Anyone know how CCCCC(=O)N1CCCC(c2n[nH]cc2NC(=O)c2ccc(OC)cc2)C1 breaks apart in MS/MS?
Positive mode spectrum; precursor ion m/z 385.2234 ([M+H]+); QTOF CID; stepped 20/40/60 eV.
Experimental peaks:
mz,intensity
77.039,61
107.050,62
135.045,999
233.177,66
283.156,49
301.166,132
367.214,35
385.223,487
